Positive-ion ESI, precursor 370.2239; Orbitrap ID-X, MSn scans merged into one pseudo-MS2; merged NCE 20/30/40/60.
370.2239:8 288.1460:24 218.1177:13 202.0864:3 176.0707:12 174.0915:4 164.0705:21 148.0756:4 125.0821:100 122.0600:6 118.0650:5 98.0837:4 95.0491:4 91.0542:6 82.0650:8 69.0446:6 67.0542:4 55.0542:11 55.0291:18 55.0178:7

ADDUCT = [M+H]+
FORMULA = C20H27N5O2
DIAGNOSTIC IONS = 91.0542 = benzyl/tropylium
CLASS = Quinolones and derivatives
NAME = cilostazol
SMILES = O=C1CCc2cc(OCCCCc3nnnn3C3CCCCC3)ccc2N1
